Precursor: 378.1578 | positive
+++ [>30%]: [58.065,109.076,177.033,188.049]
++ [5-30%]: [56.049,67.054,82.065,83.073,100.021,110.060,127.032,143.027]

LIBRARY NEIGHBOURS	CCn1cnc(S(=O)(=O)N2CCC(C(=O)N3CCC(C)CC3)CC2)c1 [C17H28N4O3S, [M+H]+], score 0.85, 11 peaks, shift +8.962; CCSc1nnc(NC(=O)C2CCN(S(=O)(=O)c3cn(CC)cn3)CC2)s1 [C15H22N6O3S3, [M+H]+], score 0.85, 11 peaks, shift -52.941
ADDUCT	[M+H]+
CANDIDATE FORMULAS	C14H29F2NO4S2 (-0.2 ppm), C11H24N9O2PS (-1.6 ppm), C17H23N5O3S (-4.3 ppm); 42 CHNOPSFCl formulas within 5 ppm
FORMULA	C17H23N5O3S
SMILES	CCn1cnc(S(=O)(=O)N2CCC(C(=O)Nc3ncccc3C)CC2)c1
INSTRUMENT	Orbitrap ID-X
COLLISION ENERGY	NCE 60%
